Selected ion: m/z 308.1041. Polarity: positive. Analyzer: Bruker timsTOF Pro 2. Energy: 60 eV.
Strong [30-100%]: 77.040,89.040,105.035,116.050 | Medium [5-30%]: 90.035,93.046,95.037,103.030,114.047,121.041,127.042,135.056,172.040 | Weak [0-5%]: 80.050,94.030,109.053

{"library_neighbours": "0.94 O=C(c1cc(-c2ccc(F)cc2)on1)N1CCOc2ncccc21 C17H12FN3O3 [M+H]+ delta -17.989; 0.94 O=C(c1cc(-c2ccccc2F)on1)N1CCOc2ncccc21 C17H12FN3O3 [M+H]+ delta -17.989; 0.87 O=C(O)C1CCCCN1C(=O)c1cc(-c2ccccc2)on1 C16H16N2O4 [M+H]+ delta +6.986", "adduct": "[M+H]+", "candidate_formulas": "C8H15FN7O3P (+3.3 ppm), C17H13N3O3 (+3.7 ppm), C12H11F2N7O (-8.1 ppm), C17H16ClF2N (+9.4 ppm); 46 CHNOPSFCl formulas within 10 ppm", "formula": "C17H13N3O3", "fragments": "172.040 C10H6NO2+; 121.041 C6H5N2O+; 116.050 C8H6N+; 105.035 C7H5O+; 77.040 C6H5+", "diagnostic_ions": "77.040 = phenyl", "rdbe": "13", "groups": "amide, benzene ring, pyridine", "smiles": "O=C(c1cc(-c2ccccc2)on1)N1CCOc2ncccc21", "name": "5-phenyl-3-{1H,2H,3H-pyrido[2,3-b][1,4]oxazine-1-carbonyl}-1,2-oxazole"}
